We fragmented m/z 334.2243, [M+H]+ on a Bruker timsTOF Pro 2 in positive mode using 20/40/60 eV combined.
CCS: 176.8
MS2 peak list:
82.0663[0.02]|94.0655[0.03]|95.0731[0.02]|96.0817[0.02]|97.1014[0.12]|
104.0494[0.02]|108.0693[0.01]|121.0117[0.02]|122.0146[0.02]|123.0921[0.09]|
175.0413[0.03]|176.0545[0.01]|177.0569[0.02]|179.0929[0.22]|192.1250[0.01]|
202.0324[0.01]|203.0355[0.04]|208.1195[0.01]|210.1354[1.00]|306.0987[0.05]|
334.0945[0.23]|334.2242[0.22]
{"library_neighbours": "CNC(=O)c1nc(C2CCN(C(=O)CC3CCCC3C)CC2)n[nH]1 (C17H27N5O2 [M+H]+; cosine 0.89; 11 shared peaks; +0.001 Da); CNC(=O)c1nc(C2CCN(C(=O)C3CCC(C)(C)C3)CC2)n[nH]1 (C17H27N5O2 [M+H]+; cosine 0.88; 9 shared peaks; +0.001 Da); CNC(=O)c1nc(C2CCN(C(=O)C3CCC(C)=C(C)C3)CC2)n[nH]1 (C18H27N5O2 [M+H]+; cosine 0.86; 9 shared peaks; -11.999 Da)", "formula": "C17H27N5O2", "rdbe": "7", "smiles": "CCC1CCCC1C(=O)N1CCC(c2n[nH]c(C(=O)NC)n2)CC1"}
